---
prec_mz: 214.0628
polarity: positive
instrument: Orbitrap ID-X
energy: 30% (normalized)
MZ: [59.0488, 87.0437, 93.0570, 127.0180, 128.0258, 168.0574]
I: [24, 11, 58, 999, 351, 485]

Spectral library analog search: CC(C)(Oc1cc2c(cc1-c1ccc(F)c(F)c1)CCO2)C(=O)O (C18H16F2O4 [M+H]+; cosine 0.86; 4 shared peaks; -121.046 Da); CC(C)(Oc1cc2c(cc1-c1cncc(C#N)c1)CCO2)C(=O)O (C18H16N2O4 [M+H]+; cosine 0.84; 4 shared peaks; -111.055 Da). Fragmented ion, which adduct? [M+H]+. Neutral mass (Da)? 213.0557. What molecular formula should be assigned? C10H12ClNO2. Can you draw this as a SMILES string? CC(C)(Nc1ccc(Cl)cc1)C(=O)O.
